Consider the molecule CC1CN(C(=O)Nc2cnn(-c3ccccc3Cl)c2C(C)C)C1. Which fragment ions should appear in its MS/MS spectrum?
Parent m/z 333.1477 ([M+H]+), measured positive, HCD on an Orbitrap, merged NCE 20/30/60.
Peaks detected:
[55.0539, 9] = C4H7+
[72.0804, 35] = C4H10N+
[138.0101, 7]
[157.0629, 3] = C9H7N3+
[158.0471, 5]
[165.0212, 4]
[169.0757, 11] = C11H9N2+
[177.0213, 4] = C9H6ClN2+
[183.0916, 4] = C12H11N2+
[184.0996, 3] = C12H12N2+
[185.0580, 8]
[199.1103, 6] = C12H13N3+
[219.0684, 4] = C12H12ClN2+
[220.0271, 21] = C10H7ClN3O+
[262.0741, 100] = C13H13ClN3O+
[333.1472, 27] = C17H22ClN4O+
